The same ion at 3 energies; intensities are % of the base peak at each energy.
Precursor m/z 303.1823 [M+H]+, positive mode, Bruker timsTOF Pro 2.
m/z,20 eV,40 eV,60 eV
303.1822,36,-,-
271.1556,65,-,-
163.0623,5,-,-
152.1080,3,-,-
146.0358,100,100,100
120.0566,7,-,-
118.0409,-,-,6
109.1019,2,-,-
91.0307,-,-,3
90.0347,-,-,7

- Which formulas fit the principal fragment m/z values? 271.1556 C15H19N4O+, 146.0358 C7H4N3O+
- MolecularFormula: C16H22N4O2
- Predicted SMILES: COCCC1(CNC(=O)c2cnn3ncccc23)CCCC1
